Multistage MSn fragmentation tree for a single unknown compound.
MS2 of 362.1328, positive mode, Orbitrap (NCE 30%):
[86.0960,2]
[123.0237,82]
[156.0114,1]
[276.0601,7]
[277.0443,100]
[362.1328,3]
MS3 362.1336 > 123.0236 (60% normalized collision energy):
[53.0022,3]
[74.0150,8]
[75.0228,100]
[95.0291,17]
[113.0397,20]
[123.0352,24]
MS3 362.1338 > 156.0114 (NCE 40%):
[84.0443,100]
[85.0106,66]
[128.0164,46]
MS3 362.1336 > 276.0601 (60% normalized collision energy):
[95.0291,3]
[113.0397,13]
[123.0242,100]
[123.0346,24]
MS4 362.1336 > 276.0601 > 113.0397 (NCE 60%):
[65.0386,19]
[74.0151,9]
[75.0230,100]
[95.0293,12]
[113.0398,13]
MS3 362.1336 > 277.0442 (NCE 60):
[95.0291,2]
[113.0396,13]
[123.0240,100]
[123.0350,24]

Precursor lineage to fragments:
C18H21FN3O2S+ -(C11H17N3OS)-> C7H4FO+
C18H21FN3O2S+ -(C5H10O)-> C13H11FN3OS+
C18H21FN3O2S+ -(C5H11N)-> C13H10FN2O2S+
{"adduct": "[M+H]+", "formula": "C18H20FN3O2S", "smiles": "c1cc(F)ccc1C(=O)Nc1nc(CCC(=O)NC2CCCC2)cs1"}
